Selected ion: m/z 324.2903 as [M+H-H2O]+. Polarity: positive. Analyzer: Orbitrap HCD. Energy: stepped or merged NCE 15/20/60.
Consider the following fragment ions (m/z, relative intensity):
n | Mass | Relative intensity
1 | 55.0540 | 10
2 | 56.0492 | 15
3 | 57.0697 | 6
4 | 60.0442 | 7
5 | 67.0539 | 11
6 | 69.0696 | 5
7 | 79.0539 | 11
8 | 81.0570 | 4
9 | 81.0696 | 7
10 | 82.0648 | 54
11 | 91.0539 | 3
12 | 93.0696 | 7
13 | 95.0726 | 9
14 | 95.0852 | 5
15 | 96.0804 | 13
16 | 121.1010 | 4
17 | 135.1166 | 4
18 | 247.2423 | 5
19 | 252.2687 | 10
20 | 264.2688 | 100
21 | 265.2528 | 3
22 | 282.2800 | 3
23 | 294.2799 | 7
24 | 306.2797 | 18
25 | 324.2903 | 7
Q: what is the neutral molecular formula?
C20H39NO3
Structure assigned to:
N-acetylsphingosine
Inferred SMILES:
CCCCCCCCCCCCCC=CC(O)C(CO)NC(C)=O
